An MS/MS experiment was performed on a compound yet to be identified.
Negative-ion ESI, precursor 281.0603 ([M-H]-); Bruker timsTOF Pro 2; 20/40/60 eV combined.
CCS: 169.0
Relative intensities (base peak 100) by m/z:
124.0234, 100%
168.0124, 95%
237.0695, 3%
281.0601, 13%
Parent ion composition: C12H13N2O4S-. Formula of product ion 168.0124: C7H6NO2S-. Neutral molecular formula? C12H14N2O4S. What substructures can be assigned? carboxylic acid, amide, morpholine, thiazole. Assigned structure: O=C(O)C1COCCN1C(=O)c1csc(C2CC2)n1.
